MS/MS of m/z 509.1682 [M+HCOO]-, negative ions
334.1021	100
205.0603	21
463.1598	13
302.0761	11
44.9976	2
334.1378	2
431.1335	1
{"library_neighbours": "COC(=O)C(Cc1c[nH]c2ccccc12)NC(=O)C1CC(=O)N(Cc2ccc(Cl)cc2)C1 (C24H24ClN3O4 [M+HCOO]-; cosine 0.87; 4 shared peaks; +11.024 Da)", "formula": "C24H24N4O6", "precursor_ion": "C25H25N4O8-", "class": "Carboxylic acids and derivatives", "smiles": "COC(=O)C(Cc1c[nH]c2ccccc12)NC(=O)Cn1cnc2cc(OC)c(OC)cc2c1=O", "instrument": "Orbitrap ID-X", "collision_energy": "NCE 20"}
